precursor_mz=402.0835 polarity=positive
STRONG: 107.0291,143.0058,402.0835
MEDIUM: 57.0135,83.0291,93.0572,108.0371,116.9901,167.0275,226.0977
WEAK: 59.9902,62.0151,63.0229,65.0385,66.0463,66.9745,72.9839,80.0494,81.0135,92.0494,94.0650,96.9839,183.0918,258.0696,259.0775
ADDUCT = [M+H]+
NEUTRAL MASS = 401.0765
CANDIDATE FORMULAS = C20H17ClFN3OS (-0.7 ppm), C12H19Cl2F2N7S (-1.4 ppm), C17H12FN5O6 (-2.3 ppm); 100 CHNOPSFCl formulas within 5 ppm
FORMULA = C20H17ClFN3OS
FRAGMENTS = 143.0058 C7H5ClF+; 108.0371 C7H5F+; 107.0291 C7H4F+
SMILES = O=c1nc(SCc2c(F)cccc2Cl)c2c(n1Cc1ccccn1)CCC2
INSTRUMENT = Orbitrap ID-X, MSn scans merged into one pseudo-MS2
COLLISION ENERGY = stepped or merged NCE 20/40/45/60
